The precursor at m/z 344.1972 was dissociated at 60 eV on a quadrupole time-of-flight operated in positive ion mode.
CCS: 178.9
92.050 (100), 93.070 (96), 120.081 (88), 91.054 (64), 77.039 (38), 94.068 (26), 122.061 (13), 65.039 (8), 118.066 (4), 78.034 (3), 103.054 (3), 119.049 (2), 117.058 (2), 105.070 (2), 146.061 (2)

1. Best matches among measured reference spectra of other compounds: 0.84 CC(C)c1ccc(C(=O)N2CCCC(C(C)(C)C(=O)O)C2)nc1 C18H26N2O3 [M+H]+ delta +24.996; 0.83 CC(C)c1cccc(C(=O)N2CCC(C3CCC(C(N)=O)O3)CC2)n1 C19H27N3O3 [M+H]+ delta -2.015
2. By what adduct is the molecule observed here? [M+H]+
3. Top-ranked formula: C19H25N3O3
4. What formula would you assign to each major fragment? 120.081 C8H10N+, 93.070 C7H9+, 92.050 C6H6N+
5. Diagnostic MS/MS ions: 91.054 = benzyl/tropylium, 77.039 = phenyl
6. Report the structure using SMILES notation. COc1ncccc1CNC(=O)NCc1ccccc1COC(C)C
